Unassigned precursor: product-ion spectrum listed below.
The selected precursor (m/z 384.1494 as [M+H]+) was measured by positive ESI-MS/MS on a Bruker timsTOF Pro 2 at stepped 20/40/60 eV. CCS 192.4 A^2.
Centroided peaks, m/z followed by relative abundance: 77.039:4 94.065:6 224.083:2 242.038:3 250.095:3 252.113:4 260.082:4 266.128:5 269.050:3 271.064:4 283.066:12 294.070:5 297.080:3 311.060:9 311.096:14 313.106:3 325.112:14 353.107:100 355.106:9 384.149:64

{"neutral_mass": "383.1416", "diagnostic_ions": "77.039 = phenyl", "formula": "C19H21N5O2S", "rdbe": "12", "groups": "amide, thioether, benzene ring, pyrazole, pyrimidine", "name": "N-methyl-2-({3-oxo-4-phenyl-4,5,7,9-tetraazatricyclo[7.5.0.0,2,6]tetradeca-1,5,7-trien-8-yl}sulfanyl)acetamide", "smiles": "CNC(=O)CSc1nc2nn(-c3ccccc3)c(=O)c-2c2n1CCCCC2"}
